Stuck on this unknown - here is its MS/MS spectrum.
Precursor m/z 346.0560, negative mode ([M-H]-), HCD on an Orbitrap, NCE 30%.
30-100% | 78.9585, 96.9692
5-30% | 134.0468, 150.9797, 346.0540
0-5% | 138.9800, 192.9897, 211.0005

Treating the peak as [M-H]- leaves a neutral of 346.0560 + 1.0073 = 347.0633 Da.
Candidates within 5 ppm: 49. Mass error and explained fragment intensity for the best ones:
C11H14ClN5O6 0.0 ppm, 100%
C10H14N5O7P +0.6 ppm, 100%
C8H16F2N5O4PS +1.2 ppm, 99%
In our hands C10H14N5O7P and C11H14ClN5O6 covered the product ions equally; we went with C10H14N5O7P (+0.6 ppm, RDBE 7).
So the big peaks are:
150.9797 C3H4O5P-, loss of C7H9N5O2
134.0468 C5H4N5-, loss of C5H9O7P; deprotonated adenine
96.9692 H2O4P-, loss of C10H11N5O3; dihydrogen phosphate
78.9585 O3P-, loss of C10H13N5O4; metaphosphate
Here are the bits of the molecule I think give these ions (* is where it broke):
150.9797 *C(O)C(*)COP(=O)(O)O
134.0468 *n1cnc2c(N)ncnc21
96.9692 *OP(=O)(O)O
78.9585 *P(=O)(O)O
The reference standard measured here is 5'-adenylic acid, C10H14N5O7P, Nc1ncnc2c1ncn2C1OC(COP(=O)(O)O)C(O)C1O.
Which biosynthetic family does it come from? Carbohydrates; Nucleosides
Source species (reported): Homo sapiens, Caenorhabditis elegans, Phaseolus vulgaris and others
